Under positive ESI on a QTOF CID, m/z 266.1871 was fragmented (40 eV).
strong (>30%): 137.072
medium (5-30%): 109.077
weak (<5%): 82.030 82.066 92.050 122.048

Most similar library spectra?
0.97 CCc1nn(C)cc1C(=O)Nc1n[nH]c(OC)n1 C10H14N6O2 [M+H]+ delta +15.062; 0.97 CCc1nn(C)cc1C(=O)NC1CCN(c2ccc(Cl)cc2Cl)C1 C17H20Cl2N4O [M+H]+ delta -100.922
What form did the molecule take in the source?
[M+H]+
Which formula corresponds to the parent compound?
C14H23N3O2
What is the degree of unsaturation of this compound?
5
Deduced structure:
CCc1nn(C)cc1C(=O)N1CCC(C)(OC)CC1
